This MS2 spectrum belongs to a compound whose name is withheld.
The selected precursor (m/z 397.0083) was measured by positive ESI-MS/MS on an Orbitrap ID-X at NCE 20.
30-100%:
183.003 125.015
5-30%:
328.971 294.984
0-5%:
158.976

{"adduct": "[M+H]+", "formula": "C18H15Cl3N2S", "name": "sulconazole", "smiles": "Clc1ccc(CSC(Cn2ccnc2)c2ccc(Cl)cc2Cl)cc1"}
